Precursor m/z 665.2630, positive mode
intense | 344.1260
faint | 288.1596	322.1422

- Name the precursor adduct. [2M+Na]+
- Composition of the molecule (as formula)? C20H19NO3
- Annotated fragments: 344.1260 C20H19NNaO3+
- Instrument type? Bruker timsTOF Pro 2
- Which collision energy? 20 eV
- CCS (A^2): 257.3
